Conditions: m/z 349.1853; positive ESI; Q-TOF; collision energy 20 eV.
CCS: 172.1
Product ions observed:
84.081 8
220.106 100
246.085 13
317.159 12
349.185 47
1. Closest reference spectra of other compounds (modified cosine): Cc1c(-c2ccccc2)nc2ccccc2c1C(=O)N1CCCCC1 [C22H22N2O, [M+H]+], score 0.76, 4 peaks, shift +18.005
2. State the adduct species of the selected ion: [M+H]+
3. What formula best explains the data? C15H23F3N4O2
4. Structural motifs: methoxy; urea; piperidine; pyrazole; trifluoromethyl
5. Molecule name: N-(1-methoxybutan-2-yl)-4-[3-(trifluoromethyl)-1H-pyrazol-1-yl]piperidine-1-carboxamide
6. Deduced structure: FC(F)(F)c1ccn(C2CCN(C(=O)NC(CC)COC)CC2)n1
